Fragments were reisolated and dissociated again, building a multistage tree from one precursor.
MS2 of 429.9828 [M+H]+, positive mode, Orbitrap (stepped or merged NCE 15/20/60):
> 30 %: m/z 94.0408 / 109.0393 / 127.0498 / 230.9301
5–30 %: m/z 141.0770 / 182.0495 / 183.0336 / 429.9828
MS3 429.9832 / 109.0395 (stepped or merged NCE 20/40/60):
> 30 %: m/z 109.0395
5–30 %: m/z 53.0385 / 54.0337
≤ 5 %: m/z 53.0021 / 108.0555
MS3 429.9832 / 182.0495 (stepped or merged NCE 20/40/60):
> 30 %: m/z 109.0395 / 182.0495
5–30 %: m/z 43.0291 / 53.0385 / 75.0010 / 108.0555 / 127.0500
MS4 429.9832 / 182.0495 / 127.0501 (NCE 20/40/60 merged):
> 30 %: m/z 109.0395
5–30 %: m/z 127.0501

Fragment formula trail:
C13H13IN5O2S+, minus C8H8IN3OS gives C5H5N2O+
C13H13IN5O2S+, minus C7H5IO2 gives C6H8N5S+
Anyone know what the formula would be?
C13H12IN5O2S
Suggested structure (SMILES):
Cc1cc(C(=O)NNC(=S)NC(=O)c2ccccc2I)n[nH]1
